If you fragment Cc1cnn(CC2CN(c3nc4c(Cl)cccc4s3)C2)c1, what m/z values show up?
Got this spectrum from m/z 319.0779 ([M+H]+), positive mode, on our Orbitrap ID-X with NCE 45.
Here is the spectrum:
94.065 2 C6H8N+, 95.060 12 C5H7N2+, 108.081 3 C7H10N+, 123.091 13 C7H11N2+, 125.015 4 C7H6Cl+, 135.091 59 C8H11N2+, 169.982 6 C7H5ClNS+, 180.984 5, 196.993 79 C8H6ClN2S+, 210.014 2, 237.025 100 C11H10ClN2S+, 319.078 11 C15H16ClN4S+
